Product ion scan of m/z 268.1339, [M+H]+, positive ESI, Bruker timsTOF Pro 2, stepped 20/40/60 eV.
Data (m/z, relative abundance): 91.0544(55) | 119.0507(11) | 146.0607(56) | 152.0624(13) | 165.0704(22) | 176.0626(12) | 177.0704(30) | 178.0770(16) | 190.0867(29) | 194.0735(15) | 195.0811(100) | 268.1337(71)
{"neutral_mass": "267.1259", "precursor_ion": "C17H18NO2+", "fragments": "195.0811 C14H11O+, 146.0607 C9H8NO+, 91.0544 C7H7+", "diagnostic_ions": "91.0544 = benzyl/tropylium", "formula": "C17H17NO2", "rdbe": "10", "groups": "amide, alcohol, benzene ring", "name": "1-(2-benzylbenzoyl)azetidin-3-ol", "smiles": "O=C(c1ccccc1Cc1ccccc1)N1CC(O)C1"}
